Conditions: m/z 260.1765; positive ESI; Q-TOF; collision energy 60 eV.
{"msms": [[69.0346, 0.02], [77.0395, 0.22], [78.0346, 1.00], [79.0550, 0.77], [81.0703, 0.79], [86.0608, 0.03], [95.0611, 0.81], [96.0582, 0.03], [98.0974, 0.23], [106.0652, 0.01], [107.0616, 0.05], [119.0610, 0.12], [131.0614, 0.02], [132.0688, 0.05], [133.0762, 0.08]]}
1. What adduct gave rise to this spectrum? [M+H]+
2. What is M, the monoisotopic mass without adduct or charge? 259.1685
3. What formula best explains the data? C15H21N3O
4. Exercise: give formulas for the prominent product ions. 95.0611 C5H7N2+; 81.0703 C6H9+; 78.0346 C5H4N+
5. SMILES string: O=C(NC1CCC(Nc2ccccn2)CC1)C1CC1
